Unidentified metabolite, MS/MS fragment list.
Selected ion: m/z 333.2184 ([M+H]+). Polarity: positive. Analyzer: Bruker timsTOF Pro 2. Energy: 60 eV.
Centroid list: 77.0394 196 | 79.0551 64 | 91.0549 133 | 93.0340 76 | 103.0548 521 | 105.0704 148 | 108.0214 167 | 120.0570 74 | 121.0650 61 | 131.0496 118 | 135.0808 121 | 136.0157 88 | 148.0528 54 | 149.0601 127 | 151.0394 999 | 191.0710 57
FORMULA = C19H28N2O3
GROUPS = amide; methoxy; tertiary amine; benzene ring; pyrrolidine
SMILES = COc1cc(OC2CC2)ccc1C(=O)N(C)C1CCN(C(C)C)C1
